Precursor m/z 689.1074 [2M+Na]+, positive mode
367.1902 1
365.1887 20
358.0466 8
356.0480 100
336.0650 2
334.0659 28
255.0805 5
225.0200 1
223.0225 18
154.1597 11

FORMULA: C15H12FN3O3S
INSTRUMENT: Bruker timsTOF Pro 2
COLLISION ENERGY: 20/40/60 eV combined
CCS: 248.5
